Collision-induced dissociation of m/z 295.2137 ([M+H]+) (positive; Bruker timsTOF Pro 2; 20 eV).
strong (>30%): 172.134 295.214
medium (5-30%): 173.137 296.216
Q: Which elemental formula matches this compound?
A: C15H26N4O2
Q: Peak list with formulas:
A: 172.134 C9H18NO2+
Q: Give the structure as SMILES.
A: COCC1CN(Cc2nnc3n2CCCC3)CC(C)(C)O1
Q: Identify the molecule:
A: 6-(methoxymethyl)-2,2-dimethyl-4-({5H,6H,7H,8H-[1,2,4]triazolo[4,3-a]pyridin-3-yl}methyl)morpholine
